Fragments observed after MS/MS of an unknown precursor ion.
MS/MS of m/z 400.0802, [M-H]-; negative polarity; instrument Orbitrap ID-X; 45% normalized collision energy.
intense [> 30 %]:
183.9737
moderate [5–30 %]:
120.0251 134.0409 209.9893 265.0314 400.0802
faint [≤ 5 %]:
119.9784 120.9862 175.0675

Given [M-H]-, one obtains M = 400.0802 + 1.0073 = 401.0875 Da.
Mass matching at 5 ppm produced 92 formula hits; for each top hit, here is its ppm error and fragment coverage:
C12H16F4N5O4P -0.3 ppm, 100%
C18H19Cl2F2N3O +0.4 ppm, 100%
C19H17ClFN5S -0.6 ppm, 100%
C13H16ClF4N5O3 -0.8 ppm, 100%
C16H20FN3O4S2 -1.1 ppm, 100%
C12H16F4N5O4P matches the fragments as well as C19H17ClFN5S; still, the formula is C19H17ClFN5S (-0.6 ppm, RDBE 13).
Top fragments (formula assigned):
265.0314 C11H10ClN4S-, loss of C8H6FN
209.9893 C8H5ClN3S-, loss of C11H11FN2
183.9737 C6H3ClN3S-, loss of C13H13FN2
175.0675 C10H8FN2-, loss of C9H8ClN3S
134.0409 C8H5FN-, loss of C11H11ClN4S
120.0251 C7H3FN-, loss of C12H13ClN4S
Fragment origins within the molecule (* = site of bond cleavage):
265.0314 *N1CCC(Nc2ncnc3sc(Cl)cc23)CC1
183.9737 *Nc1ncnc2sc(Cl)cc12
134.0409 *Cc1ccc(F)c(C#N)c1
120.0251 *c1ccc(F)c(C#N)c1
Which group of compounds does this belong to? Piperidines / Benzylpiperidines
Our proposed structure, N#Cc1cc(CN2CCC(Nc3ncnc4sc(Cl)cc34)CC2)ccc1F, matches the formula C19H17ClFN5S.
